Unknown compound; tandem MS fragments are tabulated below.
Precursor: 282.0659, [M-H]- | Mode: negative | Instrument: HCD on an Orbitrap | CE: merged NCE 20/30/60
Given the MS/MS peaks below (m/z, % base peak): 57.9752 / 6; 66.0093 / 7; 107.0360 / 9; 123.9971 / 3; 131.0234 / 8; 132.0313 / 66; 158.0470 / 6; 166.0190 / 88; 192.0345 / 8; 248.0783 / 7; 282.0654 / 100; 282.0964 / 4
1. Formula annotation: C10H13N5O3S
2. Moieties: alcohol; aniline nitrogen; imidazole; pyrimidine
3. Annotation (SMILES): Nc1nc(S)c2ncn(C3CC(O)C(CO)O3)c2n1
